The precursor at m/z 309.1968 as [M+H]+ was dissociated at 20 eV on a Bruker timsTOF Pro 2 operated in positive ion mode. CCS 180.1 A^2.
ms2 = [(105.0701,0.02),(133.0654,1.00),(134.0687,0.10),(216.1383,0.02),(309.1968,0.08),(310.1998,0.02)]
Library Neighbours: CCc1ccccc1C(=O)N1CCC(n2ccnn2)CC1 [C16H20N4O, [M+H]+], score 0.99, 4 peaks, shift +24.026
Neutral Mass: 308.1889
Candidate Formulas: C20H24N2O (+2.1 ppm), C10H25FN8S (-3.8 ppm), C13H21FN8 (+7.1 ppm), C14H29ClN2O3 (+9.3 ppm); 17 CHNOPSFCl formulas within 10 ppm
Formula: C20H24N2O
Fragments: 133.0654 C9H9O+
Groups: amide, aniline nitrogen, benzene ring, piperidine
Smiles: Cc1ccc(C(=O)N2CCC(Nc3ccccc3)CC2)c(C)c1
Name: 1-(2,4-dimethylbenzoyl)-N-phenylpiperidin-4-amine
